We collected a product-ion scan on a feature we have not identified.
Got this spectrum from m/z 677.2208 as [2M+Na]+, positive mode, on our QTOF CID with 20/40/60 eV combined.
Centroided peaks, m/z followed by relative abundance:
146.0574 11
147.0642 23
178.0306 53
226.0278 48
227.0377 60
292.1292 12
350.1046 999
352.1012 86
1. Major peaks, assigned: 350.1046 C16H17N5NaOS+, 178.0306 C7H9NNaOS+
2. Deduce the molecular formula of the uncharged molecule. C16H17N5OS
3. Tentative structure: Cn1c2ccccc2n2c(SC3CCN(C4CC4)C3=O)nnc12
